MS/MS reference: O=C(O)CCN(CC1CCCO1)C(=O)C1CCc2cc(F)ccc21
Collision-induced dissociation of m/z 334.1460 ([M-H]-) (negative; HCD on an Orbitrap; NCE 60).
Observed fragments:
INTENSE, > 30 %: 59.0133 [C2H3O2-]	172.0972 [C8H14NO3-]. MODERATE, 5–30 %: 68.0500 [C4H6N-]	98.0606 [C5H8NO-]	100.0763 [C5H10NO-]. FAINT, ≤ 5 %: 41.9980 [CNO-]	70.0657 [C4H8N-]	71.0133 [C3H3O2-].
